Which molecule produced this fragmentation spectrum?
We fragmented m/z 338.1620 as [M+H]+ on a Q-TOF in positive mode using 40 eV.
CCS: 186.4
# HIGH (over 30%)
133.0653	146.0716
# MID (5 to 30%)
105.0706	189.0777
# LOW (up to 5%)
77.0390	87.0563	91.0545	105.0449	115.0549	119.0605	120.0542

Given [M+H]+, one obtains M = 338.1620 - 1.0073 = 337.1547 Da.
37 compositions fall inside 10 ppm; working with C18H19N5O2 (+2.5 ppm; RDBE 12).
Reading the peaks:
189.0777 C9H9N4O+, loss of C9H11NO
146.0716 C8H8N3+, loss of C10H12N2O2
133.0653 C9H9O+, loss of C9H11N5O
105.0706 C8H9+, loss of C10H11N5O2
105.0449 C6H5N2+, loss of C12H15N3O2
Product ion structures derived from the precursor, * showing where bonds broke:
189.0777 *C(=O)NCCNc1ncccc1C#N
146.0716 *CCNc1ncccc1C#N
133.0653 *C1c2ccccc2CC1O
105.0449 *c1ncccc1C#N
Confirmed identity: 1-{2-[(3-cyanopyridin-2-yl)amino]ethyl}-3-[(1R,2S)-2-hydroxy-2,3-dihydro-1H-inden-1-yl]urea, C18H19N5O2, N#Cc1cccnc1NCCNC(=O)NC1c2ccccc2CC1O
Note: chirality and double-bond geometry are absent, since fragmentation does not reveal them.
